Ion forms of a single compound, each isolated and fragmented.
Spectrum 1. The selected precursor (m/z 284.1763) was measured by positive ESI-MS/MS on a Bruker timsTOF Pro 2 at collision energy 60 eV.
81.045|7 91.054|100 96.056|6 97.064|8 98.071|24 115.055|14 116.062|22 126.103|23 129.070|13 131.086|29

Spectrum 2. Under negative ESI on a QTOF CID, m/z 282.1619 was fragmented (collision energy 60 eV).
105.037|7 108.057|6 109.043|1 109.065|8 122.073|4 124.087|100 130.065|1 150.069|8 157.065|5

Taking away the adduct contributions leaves 283.1690 from 284.1763 as [M+H]+; 283.1692 from 282.1619 as [M-H]-.
1. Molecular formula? C17H21N3O
2. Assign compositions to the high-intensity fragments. from the [M-H]- precursor, 157.065 C11H9O-; 150.069 C7H8N3O-; 124.087 C6H10N3-; 122.073 C6H8N3-; 108.057 C5H6N3-
3. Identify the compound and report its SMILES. CCc1n[nH]c(NC(=O)C2CCc3ccccc3C2)c1C
